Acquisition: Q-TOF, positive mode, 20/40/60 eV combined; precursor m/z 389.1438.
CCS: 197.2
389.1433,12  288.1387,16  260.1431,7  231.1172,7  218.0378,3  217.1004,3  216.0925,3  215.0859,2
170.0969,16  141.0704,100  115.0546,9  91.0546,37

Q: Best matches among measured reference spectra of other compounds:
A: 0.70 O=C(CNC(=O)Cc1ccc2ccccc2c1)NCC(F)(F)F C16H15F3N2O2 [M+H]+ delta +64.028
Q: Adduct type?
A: [M+H]+
Q: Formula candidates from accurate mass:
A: C12H21N8O5P (-1.9 ppm), C22H20N4OS (+1.9 ppm), C13H27Cl2FN6S (-3.5 ppm), C17H28Cl2F2O3 (-4.7 ppm); 126 CHNOPSFCl formulas within 10 ppm
Q: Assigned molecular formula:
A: C22H20N4OS
Q: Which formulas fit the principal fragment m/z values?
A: 288.1387 C20H18NO+, 260.1431 C19H18N+, 170.0969 C12H12N+, 141.0704 C11H9+, 91.0546 C7H7+
Q: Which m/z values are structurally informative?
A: 91.0546 = benzyl/tropylium
Q: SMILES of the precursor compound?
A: CN(Cc1ccc2ccccc2c1)C(=O)c1ccc(CSc2nnc[nH]2)cc1
